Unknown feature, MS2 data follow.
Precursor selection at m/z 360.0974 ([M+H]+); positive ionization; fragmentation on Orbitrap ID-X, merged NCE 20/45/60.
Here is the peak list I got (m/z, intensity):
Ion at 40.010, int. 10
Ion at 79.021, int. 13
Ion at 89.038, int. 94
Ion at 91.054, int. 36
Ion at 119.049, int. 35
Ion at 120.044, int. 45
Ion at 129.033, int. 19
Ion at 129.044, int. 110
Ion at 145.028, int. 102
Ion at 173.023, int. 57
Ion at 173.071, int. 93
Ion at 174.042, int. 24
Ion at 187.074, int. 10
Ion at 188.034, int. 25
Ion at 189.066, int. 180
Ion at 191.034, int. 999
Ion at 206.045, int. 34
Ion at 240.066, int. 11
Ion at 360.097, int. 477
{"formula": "C20H13N3O4", "smiles": "CCc1nc2cc(-c3noc(-c4cc5ccccc5oc4=O)n3)ccc2o1"}
